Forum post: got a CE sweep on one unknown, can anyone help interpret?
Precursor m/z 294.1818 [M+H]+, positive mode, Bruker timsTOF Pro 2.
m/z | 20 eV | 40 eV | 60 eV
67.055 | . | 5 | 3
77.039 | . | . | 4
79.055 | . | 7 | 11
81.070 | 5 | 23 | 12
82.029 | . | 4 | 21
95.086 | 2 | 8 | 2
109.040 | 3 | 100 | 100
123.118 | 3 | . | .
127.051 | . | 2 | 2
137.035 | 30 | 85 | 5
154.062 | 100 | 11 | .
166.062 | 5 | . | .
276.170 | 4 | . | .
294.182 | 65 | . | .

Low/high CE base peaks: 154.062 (C6H8N3O2+) / 109.040 (C5H5N2O+).
Assigned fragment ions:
154.062 C6H8N3O2+, 137.035 C6H5N2O2+, 109.040 C5H5N2O+, 81.070 C6H9+, 79.055 C6H7+
Composition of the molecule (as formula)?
C15H23N3O3
Which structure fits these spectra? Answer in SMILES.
COc1cnc(C(=O)NCC2(C(C)CCO)CCC2)nc1
